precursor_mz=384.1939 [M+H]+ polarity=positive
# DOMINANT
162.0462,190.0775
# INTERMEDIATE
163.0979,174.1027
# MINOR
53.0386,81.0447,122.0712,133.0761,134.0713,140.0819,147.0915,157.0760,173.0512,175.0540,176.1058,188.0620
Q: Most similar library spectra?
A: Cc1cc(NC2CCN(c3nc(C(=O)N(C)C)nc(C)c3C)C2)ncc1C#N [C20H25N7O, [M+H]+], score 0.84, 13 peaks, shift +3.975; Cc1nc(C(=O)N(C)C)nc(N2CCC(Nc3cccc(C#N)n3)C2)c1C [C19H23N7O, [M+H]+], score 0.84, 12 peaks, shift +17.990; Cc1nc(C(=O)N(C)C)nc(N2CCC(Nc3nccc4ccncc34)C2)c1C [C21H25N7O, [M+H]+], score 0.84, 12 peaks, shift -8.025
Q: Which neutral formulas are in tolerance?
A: C15H27F2N3O6 (-0.4 ppm), C19H22FN7O (-0.9 ppm), C13H27ClFN7O3 (+4.8 ppm); 32 CHNOPSFCl formulas within 5 ppm
Q: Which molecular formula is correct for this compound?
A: C19H22FN7O
Q: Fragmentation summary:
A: 190.0775 C10H9FN3+, 174.1027 C10H12N3+, 173.0512 C10H6FN2+, 163.0979 C8H11N4+, 162.0462 C8H5FN3+
Q: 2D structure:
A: Cc1nc(C(=O)N(C)C)nc(N2CCC(Nc3ncc(C#N)cc3F)C2)c1C
Q: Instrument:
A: Orbitrap ID-X
Q: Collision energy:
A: NCE 60%
